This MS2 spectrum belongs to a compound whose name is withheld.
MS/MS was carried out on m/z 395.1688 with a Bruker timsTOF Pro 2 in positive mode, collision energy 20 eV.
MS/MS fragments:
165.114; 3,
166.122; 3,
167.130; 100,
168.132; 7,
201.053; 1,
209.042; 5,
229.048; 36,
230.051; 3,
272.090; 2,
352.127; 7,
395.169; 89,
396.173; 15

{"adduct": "[M+H]+", "formula": "C19H21F3N4O2", "name": "1-(1-methyl-1H-pyrazol-4-yl)-4-[(1R,2R)-2-[4-(trifluoromethoxy)phenyl]cyclopropanecarbonyl]piperazine", "smiles": "c1cc(C2CC2C(=O)N2CCN(c3cnn(C)c3)CC2)ccc1OC(F)(F)F"}
